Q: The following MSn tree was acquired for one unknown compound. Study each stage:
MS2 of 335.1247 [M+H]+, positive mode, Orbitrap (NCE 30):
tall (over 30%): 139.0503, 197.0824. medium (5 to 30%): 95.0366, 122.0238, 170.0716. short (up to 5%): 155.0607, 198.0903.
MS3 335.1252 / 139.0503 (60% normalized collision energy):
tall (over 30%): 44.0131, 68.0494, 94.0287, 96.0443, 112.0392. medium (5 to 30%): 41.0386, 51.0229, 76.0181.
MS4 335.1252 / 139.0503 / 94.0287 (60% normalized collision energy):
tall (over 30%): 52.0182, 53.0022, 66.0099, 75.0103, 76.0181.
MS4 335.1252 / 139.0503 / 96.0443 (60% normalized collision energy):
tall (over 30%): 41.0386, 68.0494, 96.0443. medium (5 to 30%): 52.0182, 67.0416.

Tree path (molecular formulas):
C17H15N6O2+, minus C11H8N4 gives C6H7N2O2+, minus CH3NO gives C5H4NO+
C17H15N6O2+, minus C11H8N4 gives C6H7N2O2+, minus CHNO gives C5H6NO+
Formula: C17H14N6O2
Smiles: Cn1nc(-c2ccccc2)c2c(NC(=O)c3cncc(O)c3)[nH]nc21
